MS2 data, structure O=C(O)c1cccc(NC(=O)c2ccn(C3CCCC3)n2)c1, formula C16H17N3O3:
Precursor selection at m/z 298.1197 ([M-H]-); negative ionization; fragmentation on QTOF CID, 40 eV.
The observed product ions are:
peaks <- data.frame(mzs = c(65.015, 67.031, 92.051, 108.083, 116.050, 133.075, 135.093, 186.068),
  intensities = c(5.5, 22.4, 40.1, 6.1, 6.3, 3.1, 3.2, 100.0),
  ann = c("C3HN2-", "C3H3N2-", "C6H6N-", NA, "C8H6N-", NA, "C8H11N2-", "C10H8N3O-"))
CCS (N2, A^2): 183.2
